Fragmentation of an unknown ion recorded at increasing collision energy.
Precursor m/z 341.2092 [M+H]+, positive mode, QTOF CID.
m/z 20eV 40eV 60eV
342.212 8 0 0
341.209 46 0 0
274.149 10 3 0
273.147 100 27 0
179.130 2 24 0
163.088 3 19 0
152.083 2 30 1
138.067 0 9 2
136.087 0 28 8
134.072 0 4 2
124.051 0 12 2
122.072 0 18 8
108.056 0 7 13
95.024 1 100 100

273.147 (C13H17N6O+) dominates at low energy and 95.024 (C4H3N2O+) at high energy.
Q: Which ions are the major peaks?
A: 273.147 C13H17N6O+; 179.130 C9H15N4+; 163.088 C9H11N2O+; 152.083 C7H10N3O+; 136.087 C7H10N3+; 124.051 C5H6N3O+; 122.072 C6H8N3+; 108.056 C5H6N3+
Q: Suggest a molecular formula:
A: C18H24N6O
Q: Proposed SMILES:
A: O=C(c1ccnn1C1CCCC1)N1CCCN(c2ncccn2)CC1
Q: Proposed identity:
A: 1-(1-cyclopentyl-1H-pyrazole-5-carbonyl)-4-(pyrimidin-2-yl)-1,4-diazepane
